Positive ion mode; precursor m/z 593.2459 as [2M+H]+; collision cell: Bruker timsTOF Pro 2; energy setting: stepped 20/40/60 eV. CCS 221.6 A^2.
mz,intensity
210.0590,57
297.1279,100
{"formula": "C14H20N2O3S", "smiles": "O=S1(=O)CCCN1c1cccc(CNC2CCOC2)c1"}
